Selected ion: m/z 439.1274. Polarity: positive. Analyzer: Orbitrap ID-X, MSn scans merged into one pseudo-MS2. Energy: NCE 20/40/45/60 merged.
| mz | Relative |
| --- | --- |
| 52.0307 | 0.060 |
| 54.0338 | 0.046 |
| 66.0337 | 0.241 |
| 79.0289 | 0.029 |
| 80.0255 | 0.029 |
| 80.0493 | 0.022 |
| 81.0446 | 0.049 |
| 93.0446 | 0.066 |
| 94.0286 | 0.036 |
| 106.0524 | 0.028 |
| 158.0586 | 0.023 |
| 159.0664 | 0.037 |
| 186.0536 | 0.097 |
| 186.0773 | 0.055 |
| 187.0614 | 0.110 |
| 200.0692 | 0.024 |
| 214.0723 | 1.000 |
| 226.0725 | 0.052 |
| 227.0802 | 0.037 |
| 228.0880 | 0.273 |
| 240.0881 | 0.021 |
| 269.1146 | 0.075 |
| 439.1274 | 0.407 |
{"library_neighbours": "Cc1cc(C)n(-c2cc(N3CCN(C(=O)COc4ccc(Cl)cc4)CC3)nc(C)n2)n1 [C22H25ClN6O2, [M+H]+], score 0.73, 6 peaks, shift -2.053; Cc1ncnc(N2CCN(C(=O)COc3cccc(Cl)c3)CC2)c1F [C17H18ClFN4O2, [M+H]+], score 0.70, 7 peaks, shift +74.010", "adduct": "[M+H]+", "candidate_formulas": "C15H20F2N4O9 (+0.7 ppm), C21H19ClN6O3 (-1.4 ppm), C18H19FN4O8 (+3.3 ppm), C22H14F4N6 (-3.4 ppm); 142 CHNOPSFCl formulas within 5 ppm", "formula": "C21H19ClN6O3", "fragments": "269.1146 C13H13N6O+; 228.0880 C11H10N5O+; 214.0723 C10H8N5O+; 187.0614 C9H7N4O+; 186.0773 C9H8N5+; 93.0446 C5H5N2+; 66.0337 C4H4N+; 52.0307 C4H4+", "smiles": "O=C(COc1ccc(Cl)cc1)N1CCN(c2ccc3nnc(-c4ccco4)n3n2)CC1"}
